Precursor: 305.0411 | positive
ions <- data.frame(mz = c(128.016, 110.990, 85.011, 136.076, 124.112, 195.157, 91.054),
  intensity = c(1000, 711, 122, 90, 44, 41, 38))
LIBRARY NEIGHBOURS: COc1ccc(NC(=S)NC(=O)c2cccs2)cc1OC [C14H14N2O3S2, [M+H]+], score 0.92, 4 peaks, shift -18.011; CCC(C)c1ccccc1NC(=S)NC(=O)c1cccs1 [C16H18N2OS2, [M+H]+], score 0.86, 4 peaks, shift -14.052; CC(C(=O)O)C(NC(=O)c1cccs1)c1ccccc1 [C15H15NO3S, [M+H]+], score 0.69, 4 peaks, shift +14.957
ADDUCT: [M+H]+
FORMULA: C14H12N2O2S2
PRECURSOR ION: C14H13N2O2S2+
FRAGMENTS: 128.016 C5H6NOS+; 110.990 C5H3OS+; 85.011 C4H5S+
GROUPS: amide, ketone, aniline nitrogen, benzene ring, thiophene
SMILES: CC(=O)c1cccc(NC(=S)NC(=O)c2cccs2)c1
INSTRUMENT: Orbitrap ID-X
COLLISION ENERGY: merged NCE 20/30/60
